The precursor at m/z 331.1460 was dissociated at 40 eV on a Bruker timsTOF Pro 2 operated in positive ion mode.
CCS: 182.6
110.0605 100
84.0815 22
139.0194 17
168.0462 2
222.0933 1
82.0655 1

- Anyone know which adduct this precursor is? [M+H]+
- Formulas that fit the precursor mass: C18H19FN2O3 (+2.3 ppm), C8H17F3N8O3 (+3.5 ppm), C13H28ClO5P (+7.4 ppm), C13H22N4O4S (+7.7 ppm), C9H23ClN6O5 (-9.5 ppm); 59 CHNOPSFCl formulas within 10 ppm
- Formula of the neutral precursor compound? C18H19FN2O3
- Class-specific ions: 84.0815 = tetrahydropyridinium (piperidine type)
- What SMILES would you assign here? Cc1cnccc1OC1CCN(C(=O)c2c(O)cccc2F)CC1
